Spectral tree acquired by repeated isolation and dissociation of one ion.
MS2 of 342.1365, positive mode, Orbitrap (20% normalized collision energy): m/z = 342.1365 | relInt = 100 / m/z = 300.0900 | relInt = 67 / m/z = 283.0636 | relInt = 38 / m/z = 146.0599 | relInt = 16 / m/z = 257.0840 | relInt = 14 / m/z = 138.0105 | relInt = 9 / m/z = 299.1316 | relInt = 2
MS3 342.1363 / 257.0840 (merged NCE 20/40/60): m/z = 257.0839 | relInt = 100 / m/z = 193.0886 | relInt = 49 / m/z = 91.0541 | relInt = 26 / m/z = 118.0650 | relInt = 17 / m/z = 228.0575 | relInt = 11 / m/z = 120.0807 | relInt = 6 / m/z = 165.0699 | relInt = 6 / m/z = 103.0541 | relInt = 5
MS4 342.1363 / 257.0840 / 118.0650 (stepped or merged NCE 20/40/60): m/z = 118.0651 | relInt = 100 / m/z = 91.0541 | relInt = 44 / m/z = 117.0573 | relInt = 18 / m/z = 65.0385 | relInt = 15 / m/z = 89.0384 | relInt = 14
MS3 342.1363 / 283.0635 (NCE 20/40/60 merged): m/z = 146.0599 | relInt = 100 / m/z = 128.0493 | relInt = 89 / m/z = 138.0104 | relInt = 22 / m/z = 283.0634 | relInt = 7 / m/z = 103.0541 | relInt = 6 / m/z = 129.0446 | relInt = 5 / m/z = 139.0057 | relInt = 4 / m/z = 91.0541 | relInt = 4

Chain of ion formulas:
C19H21ClN3O+, minus C4H7NO gives C15H14ClN2+, minus C7H6ClN gives C8H8N+
C19H21ClN3O+, minus C3H9N gives C16H12ClN2O+
Fragmented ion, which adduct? [M+H]+
Chemical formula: C19H20ClN3O
Q: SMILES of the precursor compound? CC(C)NC(=O)N1CC(c2ccccc2)C(c2ccc(Cl)cc2)=N1
